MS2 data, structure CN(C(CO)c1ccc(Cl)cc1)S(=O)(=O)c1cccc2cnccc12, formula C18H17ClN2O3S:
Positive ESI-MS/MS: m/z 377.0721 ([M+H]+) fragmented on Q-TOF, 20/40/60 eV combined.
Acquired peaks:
#Peak m/z;Height
102.047;0.02
128.050;0.03
129.058;0.67
145.053;0.03
146.061;0.17
184.053;0.02
194.028;0.05
223.055;0.80
377.074;1.00
Ion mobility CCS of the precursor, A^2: 183.8
